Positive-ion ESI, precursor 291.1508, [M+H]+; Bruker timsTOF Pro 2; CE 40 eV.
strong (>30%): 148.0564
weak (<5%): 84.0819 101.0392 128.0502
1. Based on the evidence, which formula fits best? C16H19FN2O2
2. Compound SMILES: COCC1CCC1NC(=O)Cc1c[nH]c2cc(F)ccc12
